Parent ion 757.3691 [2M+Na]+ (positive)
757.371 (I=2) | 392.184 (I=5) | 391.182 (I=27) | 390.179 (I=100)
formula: C21H25N3O3
fragments: 390.179 C21H25N3NaO3+
rdbe: 11
instrument: Bruker timsTOF Pro 2
collision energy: 20/40/60 eV combined
ccs: 287.2
